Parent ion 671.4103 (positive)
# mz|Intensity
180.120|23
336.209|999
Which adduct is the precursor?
[2M+H]+
Assigned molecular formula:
C18H26FN3O2
MS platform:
Bruker timsTOF Pro 2
CE:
20 eV
CCS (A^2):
251.8
